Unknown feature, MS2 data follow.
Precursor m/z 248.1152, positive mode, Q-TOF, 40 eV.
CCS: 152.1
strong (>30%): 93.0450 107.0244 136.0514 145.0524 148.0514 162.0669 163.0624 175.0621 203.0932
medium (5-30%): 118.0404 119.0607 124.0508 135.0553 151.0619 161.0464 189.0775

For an [M+H]+ ion, the uncharged species has mass 248.1152 - 1.0073 = 247.1079 Da.
Against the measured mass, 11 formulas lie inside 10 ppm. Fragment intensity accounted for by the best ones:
C11H13N5O2 +4.0 ppm, 100%
C11H21NOS2 +5.9 ppm, 43%
C6H14ClN9 +7.5 ppm, 84%
The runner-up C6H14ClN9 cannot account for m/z 203.0932, which C11H13N5O2 explains as C10H11N4O+.
The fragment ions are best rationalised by C11H13N5O2 (delta +4.0 ppm, RDBE 8).
Sub-formulas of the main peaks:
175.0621 C8H7N4O+, loss of C3H7NO
163.0624 C7H7N4O+, loss of C4H7NO
148.0514 C7H6N3O+, loss of C4H8N2O
145.0524 C7H5N4+, loss of C4H9NO2
136.0514 C6H6N3O+, loss of C5H8N2O
Result: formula C11H13N5O2, SMILES Cc1noc2ncnc(N(CC(N)=O)C3CC3)c12
